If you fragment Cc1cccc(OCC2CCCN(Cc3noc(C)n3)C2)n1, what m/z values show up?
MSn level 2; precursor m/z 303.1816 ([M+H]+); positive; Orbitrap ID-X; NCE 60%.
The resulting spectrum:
{"peak_list": {"43.0177": [20, "C2H3O+"],"44.0493": [24, "C2H6N+"],"58.0648": [13, "C3H8N+"],"82.0648": [4, "C5H8N+"],"98.0960": [4, "C6H12N+"],"110.0961": [50, "C7H12N+"],"140.0815": [100, "C6H10N3O+"],"194.1288": [20, "C10H16N3O+"]}}
